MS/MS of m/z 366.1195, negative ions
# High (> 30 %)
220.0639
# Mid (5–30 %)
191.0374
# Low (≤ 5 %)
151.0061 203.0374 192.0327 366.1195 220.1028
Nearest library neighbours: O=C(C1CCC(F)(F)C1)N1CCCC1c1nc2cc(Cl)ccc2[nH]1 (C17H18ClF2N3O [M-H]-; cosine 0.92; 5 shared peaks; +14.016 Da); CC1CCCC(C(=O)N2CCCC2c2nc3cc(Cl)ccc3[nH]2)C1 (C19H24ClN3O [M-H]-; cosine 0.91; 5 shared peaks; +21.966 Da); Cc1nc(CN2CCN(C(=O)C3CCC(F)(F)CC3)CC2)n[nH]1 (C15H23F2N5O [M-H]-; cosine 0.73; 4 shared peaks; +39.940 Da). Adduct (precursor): [M-H]-. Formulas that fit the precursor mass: C12H26N5O2PS2 (+0.6 ppm), C18H20ClF2N3O (+1.3 ppm), C11H22N5O7P (+3.0 ppm); 46 CHNOPSFCl formulas within 5 ppm. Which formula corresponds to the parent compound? C18H20ClF2N3O. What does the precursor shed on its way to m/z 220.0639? C7H8F2O. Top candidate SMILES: O=C(C1CCC(F)(F)CC1)N1CCCC1c1nc2ccc(Cl)cc2[nH]1. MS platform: Orbitrap ID-X. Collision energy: NCE 45.
